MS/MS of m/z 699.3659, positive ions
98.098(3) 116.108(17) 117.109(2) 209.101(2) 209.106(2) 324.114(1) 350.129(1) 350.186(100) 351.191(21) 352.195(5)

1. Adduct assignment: [2M+H]+
2. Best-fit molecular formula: C21H23N3O2
3. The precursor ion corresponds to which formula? C42H47N6O4+
4. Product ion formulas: 350.186 C21H24N3O2+; 116.108 C6H14NO+
5. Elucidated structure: CC1CCC(O)CN1C(=O)Nc1c(-c2ccccc2)[nH]c2ccccc12
6. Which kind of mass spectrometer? Bruker timsTOF Pro 2
7. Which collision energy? stepped 20/40/60 eV
8. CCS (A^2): 246.6
